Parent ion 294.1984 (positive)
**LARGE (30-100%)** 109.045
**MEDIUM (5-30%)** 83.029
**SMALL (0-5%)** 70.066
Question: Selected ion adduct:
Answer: [M+H]+
Question: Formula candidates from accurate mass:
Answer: C18H28ClN (+0.3 ppm), C13H25F2N3O2 (-1.2 ppm), C16H24FN3O (+2.7 ppm), C15H29ClFNO (-3.6 ppm), C16H27N3S (-4.9 ppm); 10 CHNOPSFCl formulas within 10 ppm
Question: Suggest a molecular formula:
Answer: C16H24FN3O
Question: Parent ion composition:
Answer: C16H25FN3O+
Question: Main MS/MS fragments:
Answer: 109.045 C7H6F+
Question: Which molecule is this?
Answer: N-ethyl-3-{[2-(4-fluorophenyl)propyl]amino}pyrrolidine-1-carboxamide
Question: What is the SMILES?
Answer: CCNC(=O)N1CCC(NCC(C)c2ccc(F)cc2)C1
Question: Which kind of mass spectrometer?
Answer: Bruker timsTOF Pro 2
Question: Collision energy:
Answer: 60 eV
Question: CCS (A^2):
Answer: 170.2
